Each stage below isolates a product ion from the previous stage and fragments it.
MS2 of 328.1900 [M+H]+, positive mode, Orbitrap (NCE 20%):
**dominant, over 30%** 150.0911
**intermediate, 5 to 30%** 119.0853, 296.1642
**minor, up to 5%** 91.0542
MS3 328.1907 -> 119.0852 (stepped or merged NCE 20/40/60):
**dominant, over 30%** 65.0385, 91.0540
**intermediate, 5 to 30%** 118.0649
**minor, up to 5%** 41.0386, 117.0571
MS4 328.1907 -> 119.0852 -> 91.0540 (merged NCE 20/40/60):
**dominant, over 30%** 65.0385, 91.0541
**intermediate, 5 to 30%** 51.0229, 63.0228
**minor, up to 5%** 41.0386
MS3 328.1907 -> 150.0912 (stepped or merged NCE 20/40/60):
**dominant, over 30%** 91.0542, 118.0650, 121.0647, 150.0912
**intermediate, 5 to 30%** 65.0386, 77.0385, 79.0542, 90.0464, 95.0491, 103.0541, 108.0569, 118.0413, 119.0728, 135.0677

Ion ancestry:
C20H26NO3+ -(C11H15NO3)-> C9H11+ -(C2H4)-> C7H7+
C20H26NO3+ -(C11H14O2)-> C9H12NO+
Elemental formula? C20H25NO3
Connectivity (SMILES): CCC(C(=O)NCC(OC)c1ccccc1OC)c1ccccc1
